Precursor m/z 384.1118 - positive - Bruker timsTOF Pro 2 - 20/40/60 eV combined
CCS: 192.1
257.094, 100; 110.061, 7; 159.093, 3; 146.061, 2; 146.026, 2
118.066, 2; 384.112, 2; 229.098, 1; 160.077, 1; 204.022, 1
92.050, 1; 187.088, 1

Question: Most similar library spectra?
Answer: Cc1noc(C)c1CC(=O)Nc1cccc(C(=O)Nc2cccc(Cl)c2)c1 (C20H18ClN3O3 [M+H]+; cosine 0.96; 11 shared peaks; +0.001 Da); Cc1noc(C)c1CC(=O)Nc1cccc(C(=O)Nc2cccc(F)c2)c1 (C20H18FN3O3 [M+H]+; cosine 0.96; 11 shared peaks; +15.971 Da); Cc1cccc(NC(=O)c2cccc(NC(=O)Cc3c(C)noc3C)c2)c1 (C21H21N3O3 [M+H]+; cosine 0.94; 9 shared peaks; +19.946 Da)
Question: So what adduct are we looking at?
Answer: [M+H]+
Question: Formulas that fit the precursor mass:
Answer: C20H18ClN3O3 (+2.2 ppm), C15H19Cl2N7O (+4.5 ppm), C23H14FN3O2 (-6.5 ppm), C17H19ClF5NO (-7.9 ppm); 139 CHNOPSFCl formulas within 10 ppm
Question: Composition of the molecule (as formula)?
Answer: C20H18ClN3O3
Question: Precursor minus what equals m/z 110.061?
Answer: C14H11ClN2O2
Question: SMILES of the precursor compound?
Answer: Cc1noc(C)c1CC(=O)Nc1cccc(C(=O)Nc2ccc(Cl)cc2)c1
Question: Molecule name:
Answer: N-(4-chlorophenyl)-3-[2-(3,5-dimethyl-1,2-oxazol-4-yl)acetamido]benzamide
